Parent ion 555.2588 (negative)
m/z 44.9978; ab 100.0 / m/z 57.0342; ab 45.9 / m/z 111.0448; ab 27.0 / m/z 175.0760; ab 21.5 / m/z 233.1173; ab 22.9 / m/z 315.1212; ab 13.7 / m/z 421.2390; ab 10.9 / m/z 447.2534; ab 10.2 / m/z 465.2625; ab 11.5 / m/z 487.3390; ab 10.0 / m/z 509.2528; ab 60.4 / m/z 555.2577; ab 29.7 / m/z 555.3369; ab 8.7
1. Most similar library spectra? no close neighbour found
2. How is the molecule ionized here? [M+HCOO]-
3. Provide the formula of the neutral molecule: C30H38O7
4. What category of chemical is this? Lipids and lipid-like molecules > Prenol lipids
5. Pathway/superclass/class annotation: Terpenoids / Sesquiterpenoids / Pseudoguaiane sesquiterpenoids
6. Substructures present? lactone, ketone, alcohol
7. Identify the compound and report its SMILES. C=C1C(=O)OC2CC(C)C3(O)C=C(C(C)=O)C4(CC3CC12)C(=O)OC1CC(C)C(CCC(C)=O)=CCC14
8. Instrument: Orbitrap ID-X
9. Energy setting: NCE 20/30/60 merged
